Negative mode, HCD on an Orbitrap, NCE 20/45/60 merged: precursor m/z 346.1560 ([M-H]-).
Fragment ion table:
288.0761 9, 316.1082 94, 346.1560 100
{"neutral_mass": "347.1634", "formula": "C21H21N3O2", "fragments": "316.1082 C19H14N3O2-, 288.0761 C17H10N3O2-", "groups": "amide; benzene ring; imidazole", "smiles": "CCOc1ccc(C(=O)Nc2cccc(-c3cnc4n3CCC4)c2)cc1"}
